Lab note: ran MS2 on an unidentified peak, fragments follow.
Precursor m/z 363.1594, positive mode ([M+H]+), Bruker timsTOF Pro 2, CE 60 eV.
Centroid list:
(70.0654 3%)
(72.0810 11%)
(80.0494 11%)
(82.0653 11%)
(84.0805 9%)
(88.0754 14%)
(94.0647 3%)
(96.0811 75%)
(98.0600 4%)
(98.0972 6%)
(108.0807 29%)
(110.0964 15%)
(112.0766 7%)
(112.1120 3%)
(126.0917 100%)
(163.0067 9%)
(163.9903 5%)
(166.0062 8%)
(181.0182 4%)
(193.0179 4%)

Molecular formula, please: C18H23ClN4O2
Proposed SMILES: CCN1CCC2OCCN(Cc3nc4ccc(Cl)cc4c(=O)[nH]3)C2C1
Proper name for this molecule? 2-{[(4aS,8aR)-6-ethyl-octahydro-2H-pyrido[4,3-b][1,4]oxazin-4-yl]methyl}-6-chloro-3,4-dihydroquinazolin-4-one
